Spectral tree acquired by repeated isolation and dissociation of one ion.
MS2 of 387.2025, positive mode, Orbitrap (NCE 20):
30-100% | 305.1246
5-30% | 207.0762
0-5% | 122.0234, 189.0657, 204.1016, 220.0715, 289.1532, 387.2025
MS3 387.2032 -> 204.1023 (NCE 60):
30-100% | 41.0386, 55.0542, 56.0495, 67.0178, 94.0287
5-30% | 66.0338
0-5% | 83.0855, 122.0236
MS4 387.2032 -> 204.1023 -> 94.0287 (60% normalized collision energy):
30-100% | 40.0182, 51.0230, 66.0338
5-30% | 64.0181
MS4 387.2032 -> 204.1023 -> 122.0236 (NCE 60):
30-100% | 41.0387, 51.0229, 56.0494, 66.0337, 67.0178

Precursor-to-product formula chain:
C20H27N4O4+ -(C8H13N3O2)-> C12H14NO2+ -(C7H10O)-> C5H4NO+
C20H27N4O4+ -(C8H13N3O2)-> C12H14NO2+ -(C6H10)-> C6H4NO2+
Precursor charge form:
[M+H]+
Predicted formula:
C20H26N4O4
Compound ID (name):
(3R,5R)-1-[2-(cyclohexyloxy)pyridine-4-carbonyl]-5-(5-ethyl-1,3,4-oxadiazol-2-yl)pyrrolidin-3-ol
What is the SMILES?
CCc1nnc(C2CC(O)CN2C(=O)c2ccnc(OC3CCCCC3)c2)o1
